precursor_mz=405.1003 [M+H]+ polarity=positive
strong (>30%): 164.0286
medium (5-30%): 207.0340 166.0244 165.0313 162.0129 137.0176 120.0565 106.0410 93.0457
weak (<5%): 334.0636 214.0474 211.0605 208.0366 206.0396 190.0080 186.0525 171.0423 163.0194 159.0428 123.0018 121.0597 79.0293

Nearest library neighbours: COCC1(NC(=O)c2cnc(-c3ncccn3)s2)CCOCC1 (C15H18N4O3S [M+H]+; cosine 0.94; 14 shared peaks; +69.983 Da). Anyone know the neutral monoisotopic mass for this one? 404.0919. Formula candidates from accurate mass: C12H16N6O10 (+0.6 ppm), C19H15F3N4OS (+2.9 ppm), C12H20F3N4O4PS (+8.7 ppm); 224 CHNOPSFCl formulas within 10 ppm. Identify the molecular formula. C19H15F3N4OS. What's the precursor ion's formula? C19H16F3N4OS+. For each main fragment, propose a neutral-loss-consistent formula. 207.0340 C8H7N4OS+; 79.0293 C4H3N2+. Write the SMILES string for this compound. O=C(NC1(c2cccc(C(F)(F)F)c2)CCC1)c1cnc(-c2ncccn2)s1. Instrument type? Bruker timsTOF Pro 2. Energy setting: 60 eV. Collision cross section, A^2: 196.4.
